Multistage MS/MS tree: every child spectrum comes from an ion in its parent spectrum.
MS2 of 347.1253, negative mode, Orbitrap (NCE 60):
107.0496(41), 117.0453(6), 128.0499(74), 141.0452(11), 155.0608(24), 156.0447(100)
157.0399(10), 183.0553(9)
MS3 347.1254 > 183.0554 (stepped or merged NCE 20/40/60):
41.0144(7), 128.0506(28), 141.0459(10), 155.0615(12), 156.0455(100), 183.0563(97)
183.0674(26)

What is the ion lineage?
C18H15N6O2- -(C7H8N4O)-> C11H7N2O-
ADDUCT	[M-H]-
FORMULA	C18H16N6O2
SMILES	CC1=C(C(=O)OCc2ccccc2)C(c2ccccn2)n2nnnc2N1
